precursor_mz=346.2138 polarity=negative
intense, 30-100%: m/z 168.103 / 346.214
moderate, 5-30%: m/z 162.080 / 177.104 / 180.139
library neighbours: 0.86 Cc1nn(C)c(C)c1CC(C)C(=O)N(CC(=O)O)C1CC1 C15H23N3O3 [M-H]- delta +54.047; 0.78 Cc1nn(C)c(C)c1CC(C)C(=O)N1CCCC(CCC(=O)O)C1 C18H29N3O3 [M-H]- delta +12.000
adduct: [M-H]-
candidate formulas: C19H29N3O3 (+0.5 ppm), C15H25N9O (+8.3 ppm), C15H33N5S2 (+9.6 ppm); 19 CHNOPSFCl formulas within 10 ppm
formula: C19H29N3O3
precursor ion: C19H28N3O3-
smiles: Cc1nn(C)c(C)c1CC(C)C(=O)N1C(C(=O)O)CC2CCCCC21
instrument: Bruker timsTOF Pro 2
collision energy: stepped 20/40/60 eV
ccs: 186.5
